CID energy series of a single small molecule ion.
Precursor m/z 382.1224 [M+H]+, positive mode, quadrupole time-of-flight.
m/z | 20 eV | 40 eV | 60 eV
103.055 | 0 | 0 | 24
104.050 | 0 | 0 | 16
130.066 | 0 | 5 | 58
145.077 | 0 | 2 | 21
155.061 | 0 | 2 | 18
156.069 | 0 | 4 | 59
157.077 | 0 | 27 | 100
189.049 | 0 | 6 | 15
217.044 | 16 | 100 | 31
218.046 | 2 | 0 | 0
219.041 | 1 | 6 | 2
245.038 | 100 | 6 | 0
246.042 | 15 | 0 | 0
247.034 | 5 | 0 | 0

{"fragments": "217.044 C11H9N2OS+, 189.049 C10H9N2S+, 155.061 C10H7N2+, 145.077 C9H9N2+, 130.066 C9H8N+, 104.050 C7H6N+, 103.055 C8H7+", "formula": "C20H19N3O3S", "smiles": "CCOc1ccc(NC(=O)CSc2nccn(-c3ccccc3)c2=O)cc1"}
